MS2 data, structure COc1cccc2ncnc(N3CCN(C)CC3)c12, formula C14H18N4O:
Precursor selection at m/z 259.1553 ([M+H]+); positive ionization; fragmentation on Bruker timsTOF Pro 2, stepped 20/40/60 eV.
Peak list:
(118.0536, 7) (C7H6N2+);(146.0490, 9) (C8H6N2O+);(158.0722, 6) (C9H8N3+);(161.0714, 14) (C9H9N2O+);(172.0516, 7) (C9H6N3O+);(174.0688, 5) (C9H8N3O+);(186.0673, 18) (C10H8N3O+);(187.0747, 20) (C10H9N3O+);(202.0984, 29) (C11H12N3O+);(259.1569, 100) (C14H19N4O+)
CCS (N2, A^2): 156.9
